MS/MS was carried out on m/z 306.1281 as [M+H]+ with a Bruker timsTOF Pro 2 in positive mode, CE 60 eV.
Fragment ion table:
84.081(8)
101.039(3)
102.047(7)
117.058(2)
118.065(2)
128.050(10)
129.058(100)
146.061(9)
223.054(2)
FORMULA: C15H19N3O2S
SMILES: CN(C1(CN)CCC1)S(=O)(=O)c1cccc2cnccc12
